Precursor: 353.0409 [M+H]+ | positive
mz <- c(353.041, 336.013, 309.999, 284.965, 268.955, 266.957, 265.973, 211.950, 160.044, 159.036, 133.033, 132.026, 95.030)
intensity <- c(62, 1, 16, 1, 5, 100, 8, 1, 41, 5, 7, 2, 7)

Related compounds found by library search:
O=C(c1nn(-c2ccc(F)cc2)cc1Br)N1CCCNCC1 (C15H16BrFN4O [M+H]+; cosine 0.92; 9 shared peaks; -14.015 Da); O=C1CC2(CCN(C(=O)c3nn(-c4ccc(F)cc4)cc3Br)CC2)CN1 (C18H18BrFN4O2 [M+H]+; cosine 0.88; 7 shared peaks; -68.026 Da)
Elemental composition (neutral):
C14H14BrFN4O
Product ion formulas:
309.999 C12H10BrFN3O+, 266.957 C10H5BrFN2O+, 265.973 C10H6BrFN3+, 160.044 C9H5FN2+, 159.036 C9H4FN2+, 95.030 C6H4F+
Substructure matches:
amide, secondary amine, benzene ring, piperazine, pyrazole, aryl fluoride, aryl bromide
Putative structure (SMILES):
c1c(Br)c(C(=O)N2CCNCC2)nn1-c1ccc(F)cc1
Instrument:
Bruker timsTOF Pro 2
Energy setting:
20/40/60 eV combined
CCS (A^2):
169.9
